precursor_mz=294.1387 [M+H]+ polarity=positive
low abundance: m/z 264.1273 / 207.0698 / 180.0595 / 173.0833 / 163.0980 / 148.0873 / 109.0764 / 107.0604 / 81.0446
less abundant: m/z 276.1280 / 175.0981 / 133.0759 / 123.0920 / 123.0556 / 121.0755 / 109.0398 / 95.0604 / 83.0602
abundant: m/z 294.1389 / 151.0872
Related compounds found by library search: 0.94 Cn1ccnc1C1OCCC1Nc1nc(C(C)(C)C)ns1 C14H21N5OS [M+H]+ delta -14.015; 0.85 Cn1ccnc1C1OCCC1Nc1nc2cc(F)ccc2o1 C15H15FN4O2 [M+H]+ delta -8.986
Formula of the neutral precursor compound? C13H19N5OS
Propose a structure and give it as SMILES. CC(C)c1nsc(NC2CCOC2c2nccn2C)n1
What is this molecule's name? N-[(2S,3S)-2-(1-methyl-1H-imidazol-2-yl)oxolan-3-yl]-3-(propan-2-yl)-1,2,4-thiadiazol-5-amine
Which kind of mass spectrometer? Bruker timsTOF Pro 2
CE: stepped 20/40/60 eV
Collision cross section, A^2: 165.9
